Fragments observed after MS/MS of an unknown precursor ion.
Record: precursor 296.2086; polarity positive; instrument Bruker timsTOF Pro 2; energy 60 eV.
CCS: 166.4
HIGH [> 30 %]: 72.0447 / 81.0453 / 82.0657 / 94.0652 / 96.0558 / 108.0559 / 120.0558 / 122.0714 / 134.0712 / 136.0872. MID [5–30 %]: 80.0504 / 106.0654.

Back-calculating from [M+H]+, 296.2086 - 1.0073 yields a neutral mass of 295.2013 Da.
8 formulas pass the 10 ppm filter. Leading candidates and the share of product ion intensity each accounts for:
C14H25N5O2 +1.7 ppm, 100%
C11H26FN5O3 -2.2 ppm, 13%
C12H30N3O3P -3.9 ppm, 9%
C12H24F3N5 +10.0 ppm, 9%
C14H25N5O2 (+1.7 ppm, RDBE 5) gives the best fit to the product ions.
Explaining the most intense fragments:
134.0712 C7H8N3+, loss of C7H18N2O2
120.0558 C6H6N3+, loss of C8H20N2O2
108.0559 C5H6N3+, loss of C9H20N2O2
96.0558 C4H6N3+, loss of C10H20N2O2
82.0657 C5H8N+, loss of C9H18N4O2
81.0453 C4H5N2+, loss of C10H21N3O2
72.0447 C3H6NO+, loss of C11H20N4O
Fragment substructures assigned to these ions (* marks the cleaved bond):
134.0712 *n1cc(NCC(*)(C)C)cn1
108.0559 *CNc1cnn(C*)c1
81.0453 *Cn1cc(*)cn1
72.0447 *CC(=O)NC
Pretty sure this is N-methyl-2-(4-{[2-methyl-2-(morpholin-4-yl)propyl]amino}-1H-pyrazol-1-yl)acetamide, C14H25N5O2, SMILES CNC(=O)Cn1cc(NCC(C)(C)N2CCOCC2)cn1.
